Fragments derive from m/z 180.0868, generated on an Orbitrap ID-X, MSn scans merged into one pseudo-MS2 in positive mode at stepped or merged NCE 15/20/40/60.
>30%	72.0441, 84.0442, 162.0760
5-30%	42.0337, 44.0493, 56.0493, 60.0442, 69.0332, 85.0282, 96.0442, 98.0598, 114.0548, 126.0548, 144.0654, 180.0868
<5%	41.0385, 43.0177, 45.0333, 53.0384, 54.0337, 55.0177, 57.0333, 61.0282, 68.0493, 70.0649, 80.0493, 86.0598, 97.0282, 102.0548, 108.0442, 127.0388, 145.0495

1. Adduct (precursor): [M+H]+
2. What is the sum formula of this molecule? C6H13NO5
3. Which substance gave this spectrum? (2R,3R,4S,5R)-2-amino-3,4,5,6-tetrahydroxyhexanal
4. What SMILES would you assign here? NC(C=O)C(O)C(O)C(O)CO
